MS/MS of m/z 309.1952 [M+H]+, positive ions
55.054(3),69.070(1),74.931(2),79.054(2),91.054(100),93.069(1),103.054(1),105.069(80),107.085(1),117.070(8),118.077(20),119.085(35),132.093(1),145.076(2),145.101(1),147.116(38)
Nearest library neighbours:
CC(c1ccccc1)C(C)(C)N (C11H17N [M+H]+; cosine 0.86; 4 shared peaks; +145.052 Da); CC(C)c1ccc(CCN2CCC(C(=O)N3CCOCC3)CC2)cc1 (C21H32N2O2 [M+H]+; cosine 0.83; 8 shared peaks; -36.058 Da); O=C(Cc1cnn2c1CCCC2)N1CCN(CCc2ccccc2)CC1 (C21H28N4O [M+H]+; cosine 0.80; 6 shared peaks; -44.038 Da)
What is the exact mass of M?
308.1889
Molecular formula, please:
C20H24N2O
What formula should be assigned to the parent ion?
C20H25N2O+
Fragment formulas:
147.116 C11H15+; 105.069 C8H9+; 91.054 C7H7+
Notable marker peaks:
91.054 = benzyl/tropylium
Structure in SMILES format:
CCC(C)c1ccc(Cn2c(C(C)O)nc3ccccc32)cc1
Which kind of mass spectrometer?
Orbitrap ID-X
Energy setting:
60% (normalized)
